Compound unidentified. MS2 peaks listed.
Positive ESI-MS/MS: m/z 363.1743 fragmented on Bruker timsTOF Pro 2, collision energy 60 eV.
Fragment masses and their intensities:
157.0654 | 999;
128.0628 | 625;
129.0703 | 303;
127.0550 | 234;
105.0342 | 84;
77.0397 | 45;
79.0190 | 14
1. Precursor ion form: [M+H]+
2. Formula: C19H26N2O3S
3. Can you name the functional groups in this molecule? tertiary amine; sulfonamide; benzene ring; piperidine; furan
4. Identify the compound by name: N-methyl-N-({1-[(5-phenylfuran-2-yl)methyl]piperidin-3-yl}methyl)methanesulfonamide
5. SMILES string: CN(CC1CCCN(Cc2ccc(-c3ccccc3)o2)C1)S(C)(=O)=O
